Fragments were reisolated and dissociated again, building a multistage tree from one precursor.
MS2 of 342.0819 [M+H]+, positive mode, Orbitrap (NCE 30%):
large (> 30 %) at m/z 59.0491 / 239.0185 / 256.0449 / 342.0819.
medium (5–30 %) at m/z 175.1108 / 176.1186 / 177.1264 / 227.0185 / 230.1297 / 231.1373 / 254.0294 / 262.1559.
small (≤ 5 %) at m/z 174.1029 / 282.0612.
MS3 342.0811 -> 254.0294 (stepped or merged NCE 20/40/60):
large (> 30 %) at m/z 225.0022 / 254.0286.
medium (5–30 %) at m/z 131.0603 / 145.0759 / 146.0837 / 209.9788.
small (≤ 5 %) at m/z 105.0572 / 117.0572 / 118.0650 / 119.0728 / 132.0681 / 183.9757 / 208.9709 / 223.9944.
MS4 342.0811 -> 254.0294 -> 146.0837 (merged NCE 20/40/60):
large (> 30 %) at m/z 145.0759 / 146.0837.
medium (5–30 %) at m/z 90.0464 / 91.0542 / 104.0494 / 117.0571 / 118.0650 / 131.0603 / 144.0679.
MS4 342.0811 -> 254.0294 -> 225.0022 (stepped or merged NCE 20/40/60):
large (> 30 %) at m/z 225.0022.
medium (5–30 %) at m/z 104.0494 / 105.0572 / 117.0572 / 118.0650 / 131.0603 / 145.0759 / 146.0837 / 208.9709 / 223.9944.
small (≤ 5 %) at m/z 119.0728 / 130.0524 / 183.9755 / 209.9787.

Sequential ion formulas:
C14H21BrN3O2+ -(C4H8O2)-> C10H13BrN3+ -(CH3BrN)-> C9H10N2+
C14H21BrN3O2+ -(C4H8O2)-> C10H13BrN3+ -(CH3N)-> C9H10BrN2+
1. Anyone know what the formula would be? C14H20BrN3O2
2. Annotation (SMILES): COC(C)C(=O)N1CCc2c(Br)cnc(N(C)C)c2C1
